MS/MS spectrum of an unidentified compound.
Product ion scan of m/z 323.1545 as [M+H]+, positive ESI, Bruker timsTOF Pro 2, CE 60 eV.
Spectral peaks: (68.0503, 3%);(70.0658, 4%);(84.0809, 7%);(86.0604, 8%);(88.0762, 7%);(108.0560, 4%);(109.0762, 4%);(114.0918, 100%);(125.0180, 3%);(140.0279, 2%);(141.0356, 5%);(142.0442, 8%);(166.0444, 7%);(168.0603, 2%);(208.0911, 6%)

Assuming [M+H]+, subtracting the adduct gives 323.1545 - 1.0073 = 322.1472 Da for the neutral.
Mass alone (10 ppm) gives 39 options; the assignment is C15H22N4O2S, error +2.7 ppm, RDBE 7.
Major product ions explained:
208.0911 C10H14N3S+, loss of C5H9NO2
166.0444 C7H8N3S+, loss of C8H15NO2
142.0442 C5H8N3S+, loss of C10H15NO2
141.0356 C7H9OS+, loss of C8H14N4O
114.0918 C6H12NO+, loss of C9H11N3OS
88.0762 C4H10NO+, loss of C11H13N3OS
86.0604 C4H8NO+, loss of C11H15N3OS
84.0809 C5H10N+, loss of C10H13N3O2S
70.0658 C4H8N+, loss of C11H15N3O2S
Bond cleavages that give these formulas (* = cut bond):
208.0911 *C(C)Sc1nnc(C2CC2)n1C1CC1
88.0762 *N1CCOCC1
86.0604 *N1CCOCC1
ID: CC(Sc1nnc(C2CC2)n1C1CC1)C(=O)N1CCOCC1  FORMULA: C15H22N4O2S
Any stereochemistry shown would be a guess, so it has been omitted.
